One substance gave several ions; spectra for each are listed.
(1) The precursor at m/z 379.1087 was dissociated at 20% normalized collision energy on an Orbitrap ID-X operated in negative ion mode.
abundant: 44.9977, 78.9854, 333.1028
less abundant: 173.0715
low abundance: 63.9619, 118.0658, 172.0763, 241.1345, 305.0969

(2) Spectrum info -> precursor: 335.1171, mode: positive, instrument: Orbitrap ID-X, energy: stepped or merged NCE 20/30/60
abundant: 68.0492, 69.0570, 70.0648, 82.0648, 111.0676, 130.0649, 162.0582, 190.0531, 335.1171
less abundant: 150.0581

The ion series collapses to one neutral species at 334.1105 from 379.1087 as [M+HCOO]-, 334.1098 from 335.1171 as [M+H]+.
{"formula": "C15H18N4O3S", "fragments": "from the [M+H]+ precursor, 190.0531 C7H12NO3S+; 162.0582 C6H12NO2S+; 82.0648 C5H8N+; 69.0570 C4H7N+; 68.0492 C4H6N+", "smiles": "O=C(Cn1cc(-c2ccccc2)nn1)N1CCC(S(C)(=O)=O)C1", "name": "1-(3-methanesulfonylpyrrolidin-1-yl)-2-(4-phenyl-1H-1,2,3-triazol-1-yl)ethan-1-one"}
